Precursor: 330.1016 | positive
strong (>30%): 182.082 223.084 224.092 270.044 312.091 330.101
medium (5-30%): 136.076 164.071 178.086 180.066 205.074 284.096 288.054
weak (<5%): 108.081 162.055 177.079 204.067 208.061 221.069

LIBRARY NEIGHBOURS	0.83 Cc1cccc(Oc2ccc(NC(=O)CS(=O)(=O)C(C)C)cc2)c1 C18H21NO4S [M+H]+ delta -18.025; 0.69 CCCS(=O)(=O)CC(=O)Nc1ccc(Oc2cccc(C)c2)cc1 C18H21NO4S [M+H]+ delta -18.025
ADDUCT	[M+H]+
NEUTRAL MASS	329.0933
CANDIDATE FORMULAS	C14H17ClFN3O3 (+0.2 ppm), C12H13F2N5O4 (+2.3 ppm), C14H19NO6S (+3.1 ppm), C11H23NO6S2 (-7.2 ppm); 59 CHNOPSFCl formulas within 10 ppm
FORMULA	C14H19NO6S
FRAGMENTS	312.091 C14H18NO5S+; 270.044 C11H12NO5S+; 224.092 C11H14NO4+; 223.084 C11H13NO4+; 205.074 C11H11NO3+; 182.082 C9H12NO3+; 180.066 C9H10NO3+; 136.076 C8H10NO+
NEUTRAL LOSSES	H2O (water) to 312.091
SMILES	Cc1cc(OCC(=O)O)ccc1NC(=O)CS(=O)(=O)C(C)C
INSTRUMENT	Bruker timsTOF Pro 2
COLLISION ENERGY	20 eV
CCS	179.1
